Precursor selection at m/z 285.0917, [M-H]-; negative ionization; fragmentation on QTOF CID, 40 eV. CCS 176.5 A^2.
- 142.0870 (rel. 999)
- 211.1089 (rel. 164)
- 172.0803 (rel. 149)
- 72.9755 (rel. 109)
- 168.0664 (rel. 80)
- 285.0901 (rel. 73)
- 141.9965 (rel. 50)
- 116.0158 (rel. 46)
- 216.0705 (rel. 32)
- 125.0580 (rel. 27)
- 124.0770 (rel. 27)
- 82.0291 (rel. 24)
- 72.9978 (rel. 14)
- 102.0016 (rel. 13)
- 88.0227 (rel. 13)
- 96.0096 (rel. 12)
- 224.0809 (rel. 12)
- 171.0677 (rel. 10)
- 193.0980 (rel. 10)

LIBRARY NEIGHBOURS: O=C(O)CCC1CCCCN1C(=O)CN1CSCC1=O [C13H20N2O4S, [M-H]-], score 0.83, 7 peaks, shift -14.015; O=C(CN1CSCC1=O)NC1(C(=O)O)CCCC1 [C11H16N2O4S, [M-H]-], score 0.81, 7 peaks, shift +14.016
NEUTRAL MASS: 286.0987
CANDIDATE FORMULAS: C12H18N2O4S (+0.9 ppm), C20H14O2 (-1.4 ppm), C9H16F2N2O6 (+4.7 ppm), C12H21ClF2OS (+7.0 ppm), C16H10N6 (+8.0 ppm); 43 CHNOPSFCl formulas within 10 ppm
FORMULA: C12H18N2O4S
PRECURSOR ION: C12H17N2O4S-
FRAGMENTS: 211.1089 C10H15N2O3-; 172.0803 C8H14NOS-; 168.0664 C8H10NO3-; 142.0870 C7H12NO2-; 72.9755 C2HOS-
SMILES: O=C(CN1CSCC1=O)NC1CCC(C(=O)O)CC1
